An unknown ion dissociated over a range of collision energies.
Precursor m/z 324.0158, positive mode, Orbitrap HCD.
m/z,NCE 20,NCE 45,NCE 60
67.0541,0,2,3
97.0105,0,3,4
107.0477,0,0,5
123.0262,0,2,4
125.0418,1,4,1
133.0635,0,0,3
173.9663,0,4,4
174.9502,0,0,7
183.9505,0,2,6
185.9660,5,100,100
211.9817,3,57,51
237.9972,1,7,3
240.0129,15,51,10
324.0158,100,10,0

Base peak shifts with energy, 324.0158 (C13H15BrN3S+) first, then 185.9660 (C5H5BrN3+) at the top of the ramp.
ADDUCT: [M+H]+
FRAGMENTS: 240.0129 C9H11BrN3+, 211.9817 C7H7BrN3+, 185.9660 C5H5BrN3+
FORMULA: C13H14BrN3S
SMILES: Brc1cnc(N2CCC(c3ccsc3)CC2)nc1
